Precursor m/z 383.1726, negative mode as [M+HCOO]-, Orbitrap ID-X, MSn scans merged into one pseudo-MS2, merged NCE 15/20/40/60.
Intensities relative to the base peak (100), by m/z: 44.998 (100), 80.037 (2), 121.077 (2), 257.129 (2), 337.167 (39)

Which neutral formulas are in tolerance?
C10H24FN8O2P (0.0 ppm), C19H22N4O2 (+0.4 ppm), C11H23F5N4O2 (+0.8 ppm), C14H23ClN8 (+2.9 ppm); 20 CHNOPSFCl formulas within 5 ppm
Which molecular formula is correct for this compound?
C19H22N4O2
Which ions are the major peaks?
337.167 C19H21N4O2-
Translate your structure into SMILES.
O=C(NCc1ccc(N2CCCC2=O)cc1)C1CCn2cncc2C1
